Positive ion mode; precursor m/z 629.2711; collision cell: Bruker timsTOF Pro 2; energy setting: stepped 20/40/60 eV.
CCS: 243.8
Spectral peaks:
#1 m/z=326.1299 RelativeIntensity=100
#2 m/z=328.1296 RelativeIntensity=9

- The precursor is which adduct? [2M+Na]+
- If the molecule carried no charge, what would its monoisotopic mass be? 303.1405
- What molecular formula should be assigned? C16H21N3OS
- Write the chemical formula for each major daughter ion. 326.1299 C16H21N3NaOS+
